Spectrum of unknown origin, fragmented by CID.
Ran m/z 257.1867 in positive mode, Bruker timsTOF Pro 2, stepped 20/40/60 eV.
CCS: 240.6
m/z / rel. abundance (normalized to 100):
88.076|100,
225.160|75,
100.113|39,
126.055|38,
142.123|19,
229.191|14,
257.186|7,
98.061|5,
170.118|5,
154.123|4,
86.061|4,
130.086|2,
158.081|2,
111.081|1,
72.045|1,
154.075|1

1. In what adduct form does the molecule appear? [M+H]+
2. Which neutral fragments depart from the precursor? CH4O (methanol) to 225.160
3. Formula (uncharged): C13H24N2O3
4. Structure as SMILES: N1(CCOC)CCC(=O)NC(CC(C)(C)C)C1=O
